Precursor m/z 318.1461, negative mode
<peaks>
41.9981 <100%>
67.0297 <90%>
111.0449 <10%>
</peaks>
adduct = [M-H]-
candidate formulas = C16H21N3O4 (+0.5 ppm), C11H22ClN7O2 (+3.2 ppm), C14H26NO5P (-4.6 ppm); 17 CHNOPSFCl formulas within 5 ppm
formula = C16H21N3O4
fragments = 111.0449 C6H7O2-; 67.0297 C3H3N2-; 41.9981 CNO-
diagnostic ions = 41.9981 = cyanate
groups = amide; alcohol; methoxy; furan; imidazole
smiles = COCc1ccc(C(=O)NC2CC(Cn3ccnc3)CC2O)o1
instrument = Orbitrap ID-X
collision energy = 60% (normalized)
